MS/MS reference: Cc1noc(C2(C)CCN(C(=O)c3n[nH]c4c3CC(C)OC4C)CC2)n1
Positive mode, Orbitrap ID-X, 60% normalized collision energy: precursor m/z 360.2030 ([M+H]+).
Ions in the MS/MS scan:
moz:56.049, intensity:3; moz:67.018, intensity:36; moz:79.054, intensity:3; moz:80.049, intensity:4;
moz:95.049, intensity:7; moz:96.081, intensity:4; moz:98.096, intensity:10; moz:105.070, intensity:2;
moz:109.076, intensity:8; moz:135.055, intensity:100; moz:153.066, intensity:78; moz:179.082, intensity:7;
moz:182.129, intensity:12; moz:197.092, intensity:78
